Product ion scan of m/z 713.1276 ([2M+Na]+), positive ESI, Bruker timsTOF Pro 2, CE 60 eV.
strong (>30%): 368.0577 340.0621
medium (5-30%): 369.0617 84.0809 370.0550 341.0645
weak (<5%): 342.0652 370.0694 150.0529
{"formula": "C14H16FNO6S", "precursor_ion": "C28H32F2N2NaO12S2+", "smiles": "COC(=O)c1c(F)cccc1S(=O)(=O)N1CCCC1(C)C(=O)O", "name": "1-[3-fluoro-2-(methoxycarbonyl)benzenesulfonyl]-2-methylpyrrolidine-2-carboxylic acid"}
